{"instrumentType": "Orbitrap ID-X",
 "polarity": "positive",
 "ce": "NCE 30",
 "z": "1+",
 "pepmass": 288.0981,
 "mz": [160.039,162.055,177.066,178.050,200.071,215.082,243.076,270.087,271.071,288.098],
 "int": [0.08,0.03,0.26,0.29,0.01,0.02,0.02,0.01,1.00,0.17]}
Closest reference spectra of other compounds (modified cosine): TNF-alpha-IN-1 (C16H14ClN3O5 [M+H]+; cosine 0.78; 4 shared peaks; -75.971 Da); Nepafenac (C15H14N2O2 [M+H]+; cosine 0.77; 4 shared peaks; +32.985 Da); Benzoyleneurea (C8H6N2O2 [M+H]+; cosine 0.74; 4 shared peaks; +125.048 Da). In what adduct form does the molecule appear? [M+H]+. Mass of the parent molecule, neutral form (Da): 287.0906. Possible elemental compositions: C14H13N3O4 (+0.8 ppm), C8H19Cl2N5O2 (-2.6 ppm), C10H17F3NO3P (+3.5 ppm), C8H14N7O3P (+4.4 ppm); 16 CHNOPSFCl formulas within 5 ppm. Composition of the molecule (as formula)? C14H13N3O4. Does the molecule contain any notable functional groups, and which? imide; primary amine; benzene ring. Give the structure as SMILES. NCc1cccc2c1C(=O)N(C1CCC(=O)NC1=O)C2=O. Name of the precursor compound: 4-(aminomethyl)-2-(2,6-dioxopiperidin-3-yl)isoindoline-1,3-dione.
